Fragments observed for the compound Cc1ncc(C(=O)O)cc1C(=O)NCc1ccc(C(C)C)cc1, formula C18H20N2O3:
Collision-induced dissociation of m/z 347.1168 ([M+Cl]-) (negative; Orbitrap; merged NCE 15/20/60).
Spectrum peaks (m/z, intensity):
41.9981=21; 92.0501=4; 135.0559=9; 267.1496=9; 311.1400=100
